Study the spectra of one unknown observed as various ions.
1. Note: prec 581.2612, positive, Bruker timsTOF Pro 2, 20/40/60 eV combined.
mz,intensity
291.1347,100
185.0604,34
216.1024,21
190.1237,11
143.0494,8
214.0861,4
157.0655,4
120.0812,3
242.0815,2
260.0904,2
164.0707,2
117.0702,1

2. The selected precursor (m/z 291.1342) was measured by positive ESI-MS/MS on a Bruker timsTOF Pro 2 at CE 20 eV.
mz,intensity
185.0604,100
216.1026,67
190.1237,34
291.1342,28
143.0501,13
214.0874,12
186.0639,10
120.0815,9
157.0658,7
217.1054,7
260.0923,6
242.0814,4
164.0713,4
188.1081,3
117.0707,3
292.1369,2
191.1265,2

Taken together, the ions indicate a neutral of 290.1270 from 581.2612 as [2M+H]+, 290.1269 from 291.1342 as [M+H]+.
Question: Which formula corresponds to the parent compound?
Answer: C15H18N2O4
Question: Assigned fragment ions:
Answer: from the [2M+H]+ precursor, 291.1347 C15H19N2O4+, 216.1024 C13H14NO2+, 190.1237 C12H16NO+, 185.0604 C12H9O2+, 143.0494 C10H7O+
Question: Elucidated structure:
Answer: CN1C(=O)CCC(C(=O)NCC(=O)O)C1c1ccccc1
